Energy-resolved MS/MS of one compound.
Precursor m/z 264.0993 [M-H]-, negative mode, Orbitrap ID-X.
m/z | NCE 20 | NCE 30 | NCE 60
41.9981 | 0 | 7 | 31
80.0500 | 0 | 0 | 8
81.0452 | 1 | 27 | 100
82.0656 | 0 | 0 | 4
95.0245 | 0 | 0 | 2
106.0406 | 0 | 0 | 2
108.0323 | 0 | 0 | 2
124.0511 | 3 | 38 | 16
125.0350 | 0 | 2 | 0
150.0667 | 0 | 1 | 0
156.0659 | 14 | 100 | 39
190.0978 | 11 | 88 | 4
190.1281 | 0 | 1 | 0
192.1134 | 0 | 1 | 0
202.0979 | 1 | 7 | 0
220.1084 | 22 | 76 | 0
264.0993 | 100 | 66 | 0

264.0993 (C12H14N3O4-) is most intense at low collision energy but is overtaken by 81.0452 (C4H5N2-) at high collision energy.
Question: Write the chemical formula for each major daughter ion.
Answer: 220.1084 C11H14N3O2-; 190.0978 C10H12N3O-; 156.0659 C7H10NO3-; 124.0511 C5H6N3O-; 81.0452 C4H5N2-; 41.9981 CNO-
Question: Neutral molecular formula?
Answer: C12H15N3O4
Question: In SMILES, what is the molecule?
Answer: Cc1nc(C(=O)N2CC3COCC3(C(=O)O)C2)c[nH]1
Question: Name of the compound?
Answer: rac-(3aR,6aR)-5-(2-methyl-1H-imidazole-4-carbonyl)-hexahydro-1H-furo[3,4-c]pyrrole-3a-carboxylic acid
